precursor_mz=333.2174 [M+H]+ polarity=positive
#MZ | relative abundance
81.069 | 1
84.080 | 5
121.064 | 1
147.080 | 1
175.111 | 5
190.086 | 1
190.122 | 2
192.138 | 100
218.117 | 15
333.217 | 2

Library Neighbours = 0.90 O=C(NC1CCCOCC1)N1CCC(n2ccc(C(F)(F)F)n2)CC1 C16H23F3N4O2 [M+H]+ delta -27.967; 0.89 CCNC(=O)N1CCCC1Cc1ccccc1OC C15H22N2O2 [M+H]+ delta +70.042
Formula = C19H28N2O3
Diagnostic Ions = 84.080 = tetrahydropyridinium (piperidine type)
Smiles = COc1cccc(C2CCN(C(=O)NC3CCC(O)CC3)CC2)c1
Instrument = Orbitrap ID-X
Collision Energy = NCE 30%
